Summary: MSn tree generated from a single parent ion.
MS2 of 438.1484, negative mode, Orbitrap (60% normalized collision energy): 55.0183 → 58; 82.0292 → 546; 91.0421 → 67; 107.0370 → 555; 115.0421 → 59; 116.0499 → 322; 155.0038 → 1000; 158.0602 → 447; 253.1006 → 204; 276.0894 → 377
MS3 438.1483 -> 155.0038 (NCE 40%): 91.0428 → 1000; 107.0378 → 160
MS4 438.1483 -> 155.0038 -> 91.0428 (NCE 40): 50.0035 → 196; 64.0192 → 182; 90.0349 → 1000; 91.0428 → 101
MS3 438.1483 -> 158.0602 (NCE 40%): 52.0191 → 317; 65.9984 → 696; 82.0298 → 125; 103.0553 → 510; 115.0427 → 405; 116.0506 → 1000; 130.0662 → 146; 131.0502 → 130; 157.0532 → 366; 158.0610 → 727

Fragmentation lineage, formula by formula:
C23H24N3O4S- -(C17H19N2O2)-> C6H5NO2S- -(O2S)-> C6H5N-
Adduct: [M-H]-
Formula: C23H25N3O4S
Smiles: c1ccccc1-c1noc(C)c1C(=O)Nc1ccc(S(=O)(=O)N2CCC(C)CC2)cc1
